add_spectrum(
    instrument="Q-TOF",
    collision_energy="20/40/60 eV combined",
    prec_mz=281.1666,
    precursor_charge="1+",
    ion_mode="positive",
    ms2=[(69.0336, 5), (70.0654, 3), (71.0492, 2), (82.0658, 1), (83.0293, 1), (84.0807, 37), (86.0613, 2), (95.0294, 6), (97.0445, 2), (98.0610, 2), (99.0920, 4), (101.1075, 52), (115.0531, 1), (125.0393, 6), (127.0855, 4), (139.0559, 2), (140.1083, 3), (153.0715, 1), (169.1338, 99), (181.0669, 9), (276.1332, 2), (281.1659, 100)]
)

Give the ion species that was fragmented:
[M+H]+
Neutral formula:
C15H21FN2O2
SMILES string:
NCC1CCN(C(=O)CCCOc2ccccc2F)C1
